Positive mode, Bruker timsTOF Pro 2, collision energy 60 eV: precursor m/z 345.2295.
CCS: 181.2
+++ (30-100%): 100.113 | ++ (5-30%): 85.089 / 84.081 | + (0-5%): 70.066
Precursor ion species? [M+H]+
Best-matching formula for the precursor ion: C19H29N4O2+
Fragment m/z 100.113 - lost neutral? C13H15N3O2
Empirical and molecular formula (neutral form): C19H28N4O2
Calculate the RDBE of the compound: 8
Connectivity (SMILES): CC(C)C(C(=O)N1CCC(n2c(=O)[nH]c3ccccc32)CC1)N(C)C
Substance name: 1-{1-[(2S)-2-(dimethylamino)-3-methylbutanoyl]piperidin-4-yl}-2,3-dihydro-1H-1,3-benzodiazol-2-one
